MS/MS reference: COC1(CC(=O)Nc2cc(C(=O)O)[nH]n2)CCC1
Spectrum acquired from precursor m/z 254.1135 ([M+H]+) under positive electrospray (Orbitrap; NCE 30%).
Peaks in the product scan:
ion at 222.0876, 100 = C10H12N3O3+
ion at 154.0247, 23 = C5H4N3O3+
ion at 95.0491, 18 = C6H7O+
ion at 85.0647, 15 = C5H9O+
ion at 204.0769, 15 = C10H10N3O2+
ion at 128.0454, 8 = C4H6N3O2+
ion at 67.0542, 6 = C5H7+
ion at 194.0561, 4 = C8H8N3O3+
